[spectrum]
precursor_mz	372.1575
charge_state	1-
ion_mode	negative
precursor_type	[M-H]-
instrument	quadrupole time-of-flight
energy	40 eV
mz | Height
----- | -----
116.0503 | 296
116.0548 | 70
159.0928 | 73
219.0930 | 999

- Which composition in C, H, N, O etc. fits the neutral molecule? C20H19N7O
- Canonical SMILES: CN(Cc1cn(-c2ccccc2)nc1-c1ccccc1)C(=O)Cn1cnnn1
